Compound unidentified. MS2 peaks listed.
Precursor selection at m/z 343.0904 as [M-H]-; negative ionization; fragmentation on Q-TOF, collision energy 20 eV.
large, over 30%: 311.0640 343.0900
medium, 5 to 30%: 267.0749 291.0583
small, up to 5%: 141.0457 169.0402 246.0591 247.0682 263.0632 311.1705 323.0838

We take [M-H]-, so the intact neutral weighs 343.0904 + 1.0073 = 344.0977 Da.
Of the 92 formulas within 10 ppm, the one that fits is C18H14F2N2O3 (+1.2 ppm, RDBE 12).
So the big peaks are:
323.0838 C18H12FN2O3-, loss of hydrogen fluoride (FH)
311.0640 C17H9F2N2O2-, loss of methanol (CH4O)
267.0749 C16H9F2N2-, loss of C2H4O3
Confirmed: COC(=O)C(NC(=O)c1cccc2[nH]ccc12)c1cc(F)ccc1F (C18H14F2N2O3).
